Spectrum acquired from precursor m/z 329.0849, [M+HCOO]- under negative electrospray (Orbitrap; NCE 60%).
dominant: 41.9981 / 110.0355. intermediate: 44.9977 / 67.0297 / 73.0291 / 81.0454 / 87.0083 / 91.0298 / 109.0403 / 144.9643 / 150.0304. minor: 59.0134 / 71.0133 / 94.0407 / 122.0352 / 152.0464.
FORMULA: C9H12N6O5
FRAGMENTS: 110.0355 C4H4N3O-; 109.0403 C5H5N2O-; 87.0083 C3H3O3-; 67.0297 C3H3N2-; 41.9981 CNO-
DIAGNOSTIC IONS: 41.9981 = cyanate
SMILES: OC1C(n2ccc(N)nc2=O)OC(CO)(N=[N+]=[N-])C1O
NAME: 4'-Azidocytidine
